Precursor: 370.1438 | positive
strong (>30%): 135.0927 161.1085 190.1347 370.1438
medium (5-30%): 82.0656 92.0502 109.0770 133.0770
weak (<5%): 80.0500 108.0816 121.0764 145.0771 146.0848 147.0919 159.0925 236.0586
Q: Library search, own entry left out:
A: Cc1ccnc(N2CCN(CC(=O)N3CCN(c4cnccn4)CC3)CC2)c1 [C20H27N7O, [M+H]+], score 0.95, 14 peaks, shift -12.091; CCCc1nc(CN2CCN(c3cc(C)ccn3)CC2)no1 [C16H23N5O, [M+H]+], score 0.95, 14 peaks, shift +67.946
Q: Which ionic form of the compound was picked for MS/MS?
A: [M+H]+
Q: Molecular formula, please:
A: C19H20ClN5O
Q: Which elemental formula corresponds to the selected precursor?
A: C19H21ClN5O+
Q: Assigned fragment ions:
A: 190.1347 C11H16N3+; 159.0925 C10H11N2+; 146.0848 C9H10N2+; 109.0770 C6H9N2+; 92.0502 C6H6N+; 82.0656 C5H8N+
Q: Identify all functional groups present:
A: tertiary amine, benzene ring, pyridine, piperazine, pyrimidine, aryl chloride
Q: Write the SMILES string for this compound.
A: Cc1ccnc(N2CCN(Cc3nc4ccc(Cl)cc4c(=O)[nH]3)CC2)c1
Q: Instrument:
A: Bruker timsTOF Pro 2
Q: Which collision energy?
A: stepped 20/40/60 eV
Q: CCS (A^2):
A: 191.2
